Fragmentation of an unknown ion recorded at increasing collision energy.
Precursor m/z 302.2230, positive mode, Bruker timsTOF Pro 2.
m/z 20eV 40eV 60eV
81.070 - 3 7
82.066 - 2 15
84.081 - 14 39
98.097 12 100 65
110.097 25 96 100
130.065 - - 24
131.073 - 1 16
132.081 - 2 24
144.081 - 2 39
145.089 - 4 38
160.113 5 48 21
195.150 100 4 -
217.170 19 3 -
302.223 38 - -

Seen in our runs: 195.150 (C11H19N2O+) tops the low-energy scan, 110.097 (C7H12N+) tops the high-energy scan.
Precursor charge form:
[M+H]+
Elemental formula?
C18H27N3O
Molecular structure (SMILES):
C=CCNC(=O)C(C)N1CCC(Nc2ccc(C)cc2)CC1
